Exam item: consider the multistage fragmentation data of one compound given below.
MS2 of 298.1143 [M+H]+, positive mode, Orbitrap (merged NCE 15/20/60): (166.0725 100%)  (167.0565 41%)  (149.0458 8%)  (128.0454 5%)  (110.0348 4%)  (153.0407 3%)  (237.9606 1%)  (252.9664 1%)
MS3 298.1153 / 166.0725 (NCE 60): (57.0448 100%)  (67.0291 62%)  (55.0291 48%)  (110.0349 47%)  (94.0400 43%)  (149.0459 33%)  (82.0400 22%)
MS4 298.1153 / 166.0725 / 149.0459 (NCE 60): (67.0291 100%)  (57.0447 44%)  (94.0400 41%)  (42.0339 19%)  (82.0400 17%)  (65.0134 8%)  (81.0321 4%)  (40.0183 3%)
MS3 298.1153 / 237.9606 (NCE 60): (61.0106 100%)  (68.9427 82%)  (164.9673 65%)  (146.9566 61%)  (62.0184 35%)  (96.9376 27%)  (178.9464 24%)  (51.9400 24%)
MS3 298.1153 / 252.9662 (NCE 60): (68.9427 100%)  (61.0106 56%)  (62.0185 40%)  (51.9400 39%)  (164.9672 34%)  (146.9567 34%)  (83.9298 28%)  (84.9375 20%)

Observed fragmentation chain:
C11H16N5O5+, minus C5H8O4 gives C6H8N5O+, minus H3N gives C6H5N4O+
{"formula": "C11H15N5O5", "class": "Nucleosides, nucleotides, and analogues / Purine nucleosides", "name": "N2-methyl-guanosine", "smiles": "CNc1nc(=O)c2ncn(C3OC(CO)C(O)C3O)c2[nH]1", "reported_from": "Lactobacillus acidophilus"}
